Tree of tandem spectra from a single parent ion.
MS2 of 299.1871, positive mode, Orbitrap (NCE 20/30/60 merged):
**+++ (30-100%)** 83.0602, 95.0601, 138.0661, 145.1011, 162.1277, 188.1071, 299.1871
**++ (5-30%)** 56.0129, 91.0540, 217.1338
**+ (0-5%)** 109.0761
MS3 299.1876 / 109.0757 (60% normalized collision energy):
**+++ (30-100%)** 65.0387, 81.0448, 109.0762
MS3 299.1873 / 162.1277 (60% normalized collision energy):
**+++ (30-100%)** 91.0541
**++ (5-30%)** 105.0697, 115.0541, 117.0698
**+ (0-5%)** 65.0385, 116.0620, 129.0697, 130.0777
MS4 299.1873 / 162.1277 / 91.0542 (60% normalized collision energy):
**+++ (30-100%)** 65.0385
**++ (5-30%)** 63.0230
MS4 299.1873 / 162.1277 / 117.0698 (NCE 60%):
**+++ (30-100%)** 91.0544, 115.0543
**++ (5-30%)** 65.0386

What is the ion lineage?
C17H23N4O+, minus C11H14N2O gives C6H9N2+
C17H23N4O+, minus C6H7N3O gives C11H16N+, minus C4H9N gives C7H7+
C17H23N4O+, minus C6H7N3O gives C11H16N+, minus C2H7N gives C9H9+
{"adduct": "[M+H]+", "formula": "C17H22N4O", "smiles": "Cn1nccc1CNC(=O)N1CCC(Cc2ccccc2)C1"}
